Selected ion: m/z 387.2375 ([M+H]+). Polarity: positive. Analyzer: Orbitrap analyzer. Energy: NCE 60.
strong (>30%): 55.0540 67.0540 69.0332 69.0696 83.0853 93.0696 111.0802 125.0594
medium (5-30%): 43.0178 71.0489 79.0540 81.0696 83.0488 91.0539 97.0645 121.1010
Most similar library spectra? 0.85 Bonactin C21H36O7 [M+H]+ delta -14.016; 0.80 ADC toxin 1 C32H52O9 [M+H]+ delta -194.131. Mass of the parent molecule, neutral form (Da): 386.2305. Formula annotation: C20H34O7. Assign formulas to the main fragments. 125.0594 C7H9O2+, 111.0802 C7H11O+, 93.0696 C7H9+, 83.0853 C6H11+, 69.0696 C5H9+, 69.0332 C4H5O+, 67.0540 C5H7+, 55.0540 C4H7+. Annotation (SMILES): CC(O)CC1CCC(C(C)C(=O)OC(C)CC2CCC(C(C)C(=O)O)O2)O1. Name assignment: 2-[5-[2-[2-[5-(2-hydroxypropyl)oxolan-2-yl]propanoyloxy]propyl]oxolan-2-yl]propanoic acid.
